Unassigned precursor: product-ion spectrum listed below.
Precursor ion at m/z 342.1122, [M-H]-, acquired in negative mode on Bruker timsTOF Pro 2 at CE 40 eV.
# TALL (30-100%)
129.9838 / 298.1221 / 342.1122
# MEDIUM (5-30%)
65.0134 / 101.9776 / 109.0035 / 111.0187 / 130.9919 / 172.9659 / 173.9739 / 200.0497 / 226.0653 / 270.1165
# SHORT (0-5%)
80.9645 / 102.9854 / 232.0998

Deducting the [M-H]- adduct from the precursor gives 342.1122 + 1.0073 = 343.1195 Da.
Got 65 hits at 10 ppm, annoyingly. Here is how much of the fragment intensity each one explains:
C9H22ClN7O3S +0.4 ppm, 81%
C13H23ClFNO6 -0.9 ppm, 59%
C12H23F2N3O2S2 -1.5 ppm, 84%
C14H21N3O5S -2.1 ppm, 86%
Parsimony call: C14H21N3O5S (-2.1 ppm, RDBE 6) beats C12H23F2N3O2S2, which covers the fragments equally but needs more heteroatom kinds.
Assigned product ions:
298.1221 C13H20N3O3S-, loss of carbon dioxide (CO2)
200.0497 C7H10N3O2S-, loss of C7H10O3
173.9739 C4H2N2O4S-, loss of C10H18NO
172.9659 C4HN2O4S-, loss of C10H19NO
130.9919 C3H3N2O2S-, loss of C11H17NO3
129.9838 C3H2N2O2S-, loss of C11H18NO3
111.0187 C4H3N2O2-, loss of C10H17NO3S
109.0035 C4HN2O2-, loss of C10H19NO3S
65.0134 C3HN2-, loss of C11H19NO5S
Fragmentation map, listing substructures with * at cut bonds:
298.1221 *c1cn[nH]c1S(=O)(=O)N1CC(C)(C)OC2(CCCC2)C1
173.9739 *S(=O)(=O)c1[nH]ncc1C(=O)O
172.9659 *S(=O)(=O)c1[nH]ncc1C(=O)O
130.9919 *c1cn[nH]c1S(*)(=O)=O
So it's CC1(C)CN(S(=O)(=O)c2[nH]ncc2C(=O)O)CC2(CCCC2)O1, which fits C14H21N3O5S.
